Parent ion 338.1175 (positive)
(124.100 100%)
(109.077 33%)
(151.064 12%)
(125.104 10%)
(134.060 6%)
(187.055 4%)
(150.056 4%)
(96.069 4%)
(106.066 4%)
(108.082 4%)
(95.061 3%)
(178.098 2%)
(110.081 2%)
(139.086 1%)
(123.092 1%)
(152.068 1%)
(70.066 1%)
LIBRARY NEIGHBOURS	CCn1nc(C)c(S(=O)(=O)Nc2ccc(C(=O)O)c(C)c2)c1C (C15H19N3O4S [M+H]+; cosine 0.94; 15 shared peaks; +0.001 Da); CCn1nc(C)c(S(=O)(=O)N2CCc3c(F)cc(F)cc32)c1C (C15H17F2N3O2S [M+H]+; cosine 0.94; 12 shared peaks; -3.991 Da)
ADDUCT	[M+H]+
NEUTRAL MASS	337.1096
FORMULA	C15H19N3O4S
PRECURSOR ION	C15H20N3O4S+
RDBE	8
SMILES	CCn1nc(C)c(S(=O)(=O)Nc2ccc(C(=O)O)cc2C)c1C
INSTRUMENT	Bruker timsTOF Pro 2
COLLISION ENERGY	40 eV
CCS	178.4
